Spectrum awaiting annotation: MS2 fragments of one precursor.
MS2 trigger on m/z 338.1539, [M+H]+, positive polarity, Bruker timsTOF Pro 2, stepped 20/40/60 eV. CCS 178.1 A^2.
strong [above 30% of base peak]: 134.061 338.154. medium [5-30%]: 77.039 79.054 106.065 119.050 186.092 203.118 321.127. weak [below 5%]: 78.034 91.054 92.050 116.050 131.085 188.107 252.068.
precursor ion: C16H24N3O3S+
diagnostic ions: 91.054 = benzyl/tropylium, 77.039 = phenyl
formula: C16H23N3O3S
rdbe: 7
groups: amide; tertiary amine; sulfonamide; benzene ring; pyrrolidine
smiles: NC(=O)c1cccc(CN2CCC(S(=O)(=O)N3CCCC3)C2)c1
